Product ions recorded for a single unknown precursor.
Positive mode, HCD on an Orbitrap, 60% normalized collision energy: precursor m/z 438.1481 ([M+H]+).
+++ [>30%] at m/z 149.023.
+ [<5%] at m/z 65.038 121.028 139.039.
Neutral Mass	437.1409
Precursor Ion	C23H24N3O4S+
Fragments	149.023 C8H5O3+; 121.028 C7H5O2+; 65.038 C5H5+
Formula	C23H23N3O4S
Rdbe	14
Groups	amide; methoxy; benzene ring; piperidine
Smiles	C(=O)(c1ccc2c(c1)OCO2)N1CCC(c2nnc(Cc3ccc(OC)cc3)s2)CC1
